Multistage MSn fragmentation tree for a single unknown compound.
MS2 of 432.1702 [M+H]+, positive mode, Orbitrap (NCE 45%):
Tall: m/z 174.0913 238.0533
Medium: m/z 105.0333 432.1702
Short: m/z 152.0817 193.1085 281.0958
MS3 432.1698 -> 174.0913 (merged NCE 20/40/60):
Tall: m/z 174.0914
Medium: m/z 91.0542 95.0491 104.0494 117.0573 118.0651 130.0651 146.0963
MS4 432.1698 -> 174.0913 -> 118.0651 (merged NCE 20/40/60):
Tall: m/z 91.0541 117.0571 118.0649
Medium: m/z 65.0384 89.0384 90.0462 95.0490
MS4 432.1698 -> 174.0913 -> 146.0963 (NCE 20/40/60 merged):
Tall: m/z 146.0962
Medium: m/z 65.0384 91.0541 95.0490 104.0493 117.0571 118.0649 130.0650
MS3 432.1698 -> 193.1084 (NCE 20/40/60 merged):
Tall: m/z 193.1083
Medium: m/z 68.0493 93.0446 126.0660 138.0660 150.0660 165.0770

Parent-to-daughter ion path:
C20H26N5O4S+ -(C9H14N4O3S)-> C11H12NO+ -(C3H4O)-> C8H8N+
C20H26N5O4S+ -(C9H14N4O3S)-> C11H12NO+ -(CO)-> C10H12N+
C20H26N5O4S+ -(C11H13NO3S)-> C9H13N4O+
Question: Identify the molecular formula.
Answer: C20H25N5O4S
Question: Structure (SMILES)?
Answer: COc1ccc(N2CCN(C(=O)c3ccc(S(=O)(=O)N4CCCC4)cc3)CC2)nn1
